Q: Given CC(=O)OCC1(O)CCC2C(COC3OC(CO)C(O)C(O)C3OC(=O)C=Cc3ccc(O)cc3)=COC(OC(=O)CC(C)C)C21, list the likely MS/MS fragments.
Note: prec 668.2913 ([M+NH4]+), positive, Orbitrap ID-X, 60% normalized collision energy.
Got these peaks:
#ProductMz	Relative	Ion
163.0749	4	C10H11O2+
147.0438	100	C9H7O2+
135.0802	8	C9H11O+
119.0489	19	C8H7O+
117.0696	9	C9H9+
115.0539	4	C9H7+
109.0645	2	C7H9O+
107.0852	11	C8H11+
107.0489	3	C7H7O+
105.0696	4	C8H9+
93.0332	3	C6H5O+
91.0539	15	C7H7+
81.0695	3	C6H9+
79.0539	12	C6H7+
65.0384	2	C5H5+
